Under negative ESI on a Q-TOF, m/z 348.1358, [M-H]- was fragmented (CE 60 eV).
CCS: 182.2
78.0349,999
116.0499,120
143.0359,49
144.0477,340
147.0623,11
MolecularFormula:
C20H19N3O3
Q: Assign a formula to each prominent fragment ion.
143.0359 C9H5NO-, 116.0499 C8H6N-, 78.0349 C5H4N-
Which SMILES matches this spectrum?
O=C(c1cccc2ccc(O)nc12)N1CCC(OCc2ccncc2)C1
Name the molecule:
8-{3-[(pyridin-4-yl)methoxy]pyrrolidine-1-carbonyl}quinolin-2-ol
